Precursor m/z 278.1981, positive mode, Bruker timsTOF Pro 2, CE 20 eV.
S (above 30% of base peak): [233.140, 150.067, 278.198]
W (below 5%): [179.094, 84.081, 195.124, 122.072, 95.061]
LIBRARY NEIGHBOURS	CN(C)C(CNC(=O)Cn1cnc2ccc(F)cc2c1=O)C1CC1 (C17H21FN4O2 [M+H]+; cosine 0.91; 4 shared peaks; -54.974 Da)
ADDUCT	[M+H]+
NEUTRAL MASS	277.1903
FORMULA	C14H23N5O
SMILES	CN(C)c1cnc(C(=O)N2CCCC(N(C)C)C2)cn1
